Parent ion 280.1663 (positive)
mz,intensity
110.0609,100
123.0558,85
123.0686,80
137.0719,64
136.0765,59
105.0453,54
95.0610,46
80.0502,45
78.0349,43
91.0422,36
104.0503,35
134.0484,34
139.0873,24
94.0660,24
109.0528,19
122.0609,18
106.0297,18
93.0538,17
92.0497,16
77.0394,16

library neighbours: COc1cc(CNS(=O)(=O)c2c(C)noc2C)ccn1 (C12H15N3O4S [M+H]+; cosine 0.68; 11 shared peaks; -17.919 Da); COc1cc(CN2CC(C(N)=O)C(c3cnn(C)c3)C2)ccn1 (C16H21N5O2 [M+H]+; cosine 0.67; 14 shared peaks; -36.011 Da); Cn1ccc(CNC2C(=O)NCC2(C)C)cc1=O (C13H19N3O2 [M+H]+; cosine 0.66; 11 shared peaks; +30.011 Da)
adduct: [M+H]+
candidate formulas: C14H21N3O3 (+2.6 ppm), C12H23F2N3S (+3.4 ppm), C9H22ClN7O (+5.7 ppm), C14H21F4N (-7.1 ppm), C11H25N3O3S (-9.5 ppm); 11 CHNOPSFCl formulas within 10 ppm
formula: C14H21N3O3
precursor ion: C14H22N3O3+
smiles: COc1cc(CNC(=O)CNC(=O)C(C)(C)C)ccn1
name: N-({[(2-methoxypyridin-4-yl)methyl]carbamoyl}methyl)-2,2-dimethylpropanamide
instrument: Bruker timsTOF Pro 2
collision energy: 60 eV
ccs: 164.6
